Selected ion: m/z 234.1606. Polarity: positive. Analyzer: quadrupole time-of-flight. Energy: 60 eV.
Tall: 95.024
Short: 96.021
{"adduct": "[M+H-CH3OH]+", "formula": "C14H23N3O2", "name": "N-[1-(1-methoxycyclobutyl)ethyl]-1-(propan-2-yl)-1H-pyrazole-3-carboxamide", "smiles": "O=C(NC(C)C1(OC)CCC1)c1ccn(C(C)C)n1"}
